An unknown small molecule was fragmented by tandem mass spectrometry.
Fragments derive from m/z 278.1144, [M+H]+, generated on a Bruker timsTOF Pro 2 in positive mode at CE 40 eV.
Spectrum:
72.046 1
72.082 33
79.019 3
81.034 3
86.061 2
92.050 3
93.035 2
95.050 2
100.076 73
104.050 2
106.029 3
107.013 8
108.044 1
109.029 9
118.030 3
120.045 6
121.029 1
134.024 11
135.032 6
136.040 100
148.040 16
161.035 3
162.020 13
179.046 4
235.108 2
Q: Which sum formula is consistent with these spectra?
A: C13H15N3O4
Q: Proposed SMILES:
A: CCCNC(=O)COc1ccc2oc(C(N)=O)nc2c1
